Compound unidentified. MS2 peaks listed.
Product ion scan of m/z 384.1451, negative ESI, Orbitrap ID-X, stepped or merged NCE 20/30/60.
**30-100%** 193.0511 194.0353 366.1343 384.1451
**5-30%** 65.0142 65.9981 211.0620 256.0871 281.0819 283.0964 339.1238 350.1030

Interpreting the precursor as [M-H]- gives M = 384.1451 + 1.0073, i.e. 385.1524 Da.
Q: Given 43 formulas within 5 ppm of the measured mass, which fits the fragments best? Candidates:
C14H23N7O4S -2.2 ppm, 53%
C16H26F3NO4S -2.8 ppm, 58%
C18H24FNO7 -3.4 ppm, 59%
C22H19N5O2 -3.9 ppm, 90%
C13H21FN9O2P -4.2 ppm, 81%
Top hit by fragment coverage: C22H19N5O2 [-3.9 ppm, RDBE 16]
Annotated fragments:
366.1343 C22H16N5O-, loss of water (H2O)
339.1238 C21H15N4O-, loss of formamide (or NH3 + CO) (CH3NO)
211.0620 C11H7N4O-, loss of C11H11NO
194.0353 C11H4N3O-, loss of C11H14N2O
193.0511 C11H5N4-, loss of C11H13NO2
Annotated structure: Acumapimod (C22H19N5O2), Cc1ccc(C(=O)NC2CC2)cc1-n1ncc(C(=O)c2cccc(C#N)c2)c1N
